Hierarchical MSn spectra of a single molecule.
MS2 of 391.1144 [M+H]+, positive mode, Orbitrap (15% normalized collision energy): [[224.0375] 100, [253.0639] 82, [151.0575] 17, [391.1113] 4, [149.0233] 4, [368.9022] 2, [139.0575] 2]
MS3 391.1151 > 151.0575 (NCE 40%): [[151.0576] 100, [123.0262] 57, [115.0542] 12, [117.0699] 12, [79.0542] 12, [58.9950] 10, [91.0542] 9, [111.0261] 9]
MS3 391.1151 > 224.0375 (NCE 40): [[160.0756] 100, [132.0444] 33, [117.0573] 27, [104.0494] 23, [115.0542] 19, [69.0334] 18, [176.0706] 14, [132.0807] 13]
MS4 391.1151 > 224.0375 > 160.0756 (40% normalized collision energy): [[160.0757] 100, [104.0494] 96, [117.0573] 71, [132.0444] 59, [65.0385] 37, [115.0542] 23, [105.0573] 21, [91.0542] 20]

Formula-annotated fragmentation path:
C19H23N2O3S2+ -(C10H12N2O3S)-> C9H11S+
C19H23N2O3S2+ -(C9H13NS)-> C10H10NO3S+ -(O2S)-> C10H10NO+
Formula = C19H22N2O3S2
Smiles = O=C1CCCN1c1ccc(S(=O)(=O)NCc2csc3c2CCCC3)cc1
Name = 4-(2-oxopyrrolidin-1-yl)-N-(4,5,6,7-tetrahydro-1-benzothiophen-3-ylmethyl)benzenesulfonamide
